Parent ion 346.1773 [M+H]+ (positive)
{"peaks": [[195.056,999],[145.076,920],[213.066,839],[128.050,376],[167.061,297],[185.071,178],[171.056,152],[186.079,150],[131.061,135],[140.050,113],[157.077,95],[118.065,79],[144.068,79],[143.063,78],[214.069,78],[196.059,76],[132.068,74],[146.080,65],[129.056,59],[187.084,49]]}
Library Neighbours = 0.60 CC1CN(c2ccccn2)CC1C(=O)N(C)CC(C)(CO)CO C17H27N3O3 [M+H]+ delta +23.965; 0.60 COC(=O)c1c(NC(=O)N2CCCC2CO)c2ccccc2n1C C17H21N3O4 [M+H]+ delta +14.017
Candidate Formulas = C15H24FN3O5 (+0.1 ppm), C17H28ClNO4 (-1.9 ppm), C18H23N3O4 (+3.4 ppm), C13H23F4N3O3 (+7.2 ppm); 47 CHNOPSFCl formulas within 10 ppm
Formula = C18H23N3O4
Fragments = 213.066 C12H9N2O2+; 186.079 C11H10N2O+; 185.071 C11H9N2O+; 171.056 C10H7N2O+; 167.061 C11H7N2+; 145.076 C9H9N2+; 131.061 C8H7N2+; 128.050 C9H6N+
Rdbe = 9
Smiles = CNC(=O)Cn1ccc2ccc(NC(=O)C(C(=O)O)C(C)(C)C)cc21
Instrument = Bruker timsTOF Pro 2
Collision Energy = 60 eV
